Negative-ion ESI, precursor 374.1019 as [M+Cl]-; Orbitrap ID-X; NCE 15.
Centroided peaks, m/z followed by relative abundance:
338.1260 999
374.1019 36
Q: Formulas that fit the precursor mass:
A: C14H21ClF3N3O (-0.1 ppm), C12H18ClN9O (+0.6 ppm), C17H17N5O3 (-1.9 ppm), C17H20ClF2N3 (+3.3 ppm), C10H23ClN7O2P (-4.2 ppm); 25 CHNOPSFCl formulas within 5 ppm
Q: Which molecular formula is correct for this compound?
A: C17H17N5O3
Q: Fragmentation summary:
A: 338.1260 C17H16N5O3-
Q: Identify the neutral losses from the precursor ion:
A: ClH (hydrogen chloride) to 338.1260
Q: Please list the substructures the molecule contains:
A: amide, methoxy, benzene ring, pyridine
Q: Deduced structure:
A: COc1cn(CC(=O)Nc2cccc(-c3ncn[nH]3)c2)c(C)cc1=O
